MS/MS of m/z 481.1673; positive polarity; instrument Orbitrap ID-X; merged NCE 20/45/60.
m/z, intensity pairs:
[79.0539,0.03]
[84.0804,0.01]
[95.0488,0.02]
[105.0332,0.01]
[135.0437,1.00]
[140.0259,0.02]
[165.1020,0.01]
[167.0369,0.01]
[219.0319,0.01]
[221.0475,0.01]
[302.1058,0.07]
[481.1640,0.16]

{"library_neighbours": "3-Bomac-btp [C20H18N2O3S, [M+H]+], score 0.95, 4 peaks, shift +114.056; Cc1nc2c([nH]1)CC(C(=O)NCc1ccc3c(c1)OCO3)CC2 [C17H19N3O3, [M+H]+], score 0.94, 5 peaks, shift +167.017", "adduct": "[M]+", "formula": "C33H23NO3"}
